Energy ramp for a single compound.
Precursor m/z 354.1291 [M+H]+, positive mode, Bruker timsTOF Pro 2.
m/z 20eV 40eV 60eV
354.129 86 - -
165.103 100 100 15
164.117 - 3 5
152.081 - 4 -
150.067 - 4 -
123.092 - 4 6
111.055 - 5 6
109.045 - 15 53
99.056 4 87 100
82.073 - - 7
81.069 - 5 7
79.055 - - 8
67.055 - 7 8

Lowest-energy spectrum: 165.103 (C9H13N2O+) on top. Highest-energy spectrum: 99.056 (C4H7N2O+) on top.
- Exercise: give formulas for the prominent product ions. 165.103 C9H13N2O+; 109.045 C7H6F+; 99.056 C4H7N2O+
- Molecular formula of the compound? C16H20FN3O3S
- Resolved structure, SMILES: Cc1nnc(CC2CCC(NS(=O)(=O)c3cc(F)ccc3C)C2)o1
